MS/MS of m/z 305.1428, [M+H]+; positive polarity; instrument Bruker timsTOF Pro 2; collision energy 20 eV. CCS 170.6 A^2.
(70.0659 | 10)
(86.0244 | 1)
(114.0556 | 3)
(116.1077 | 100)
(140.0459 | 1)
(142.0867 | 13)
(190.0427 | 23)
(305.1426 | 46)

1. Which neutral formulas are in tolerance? C12H18F2N4O3 (+2.7 ppm), C14H25ClN2OS (-6.9 ppm), C11H22F2O7 (+7.1 ppm), C15H25FOS2 (+8.0 ppm), C9H22F2N4O3S (-8.4 ppm); 31 CHNOPSFCl formulas within 10 ppm
2. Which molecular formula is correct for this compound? C12H18F2N4O3
3. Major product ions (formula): 190.0427 C6H6F2N3O2+; 142.0867 C7H12NO2+; 116.1077 C6H14NO+
4. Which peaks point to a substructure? 70.0659 = pyrrolinium (proline/pyrrolidine immonium)
5. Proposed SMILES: CCOC1CCN(C(=O)Nc2cc(OC(F)F)n(C)n2)C1
